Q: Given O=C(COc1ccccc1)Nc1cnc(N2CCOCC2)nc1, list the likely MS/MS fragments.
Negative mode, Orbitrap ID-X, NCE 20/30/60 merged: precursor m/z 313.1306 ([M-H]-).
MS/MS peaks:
93.0340 / 100.0%, 180.0771 / 15.8%, 197.0829 / 5.3%, 210.0907 / 3.1%, 211.0986 / 3.0%, 253.1095 / 2.6%, 255.1243 / 82.8%, 313.1296 / 71.9%
